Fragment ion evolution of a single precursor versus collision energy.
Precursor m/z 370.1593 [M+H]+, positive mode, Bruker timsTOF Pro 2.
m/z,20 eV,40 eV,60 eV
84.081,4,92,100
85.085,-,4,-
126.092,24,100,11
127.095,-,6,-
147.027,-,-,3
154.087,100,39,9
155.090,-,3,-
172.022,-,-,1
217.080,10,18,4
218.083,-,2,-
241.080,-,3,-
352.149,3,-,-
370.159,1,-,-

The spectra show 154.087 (C8H12NO2+) as the strongest signal at low energy, with 84.081 (C5H10N+) taking its place at high energy.
1. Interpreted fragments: 217.080 C12H13N2S+; 154.087 C8H12NO2+; 126.092 C7H12NO+; 84.081 C5H10N+
2. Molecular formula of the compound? C20H23N3O2S
3. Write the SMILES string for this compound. CC(=O)N1CCCCC1C(=O)Nc1nc(-c2ccc3c(c2)CCC3)cs1
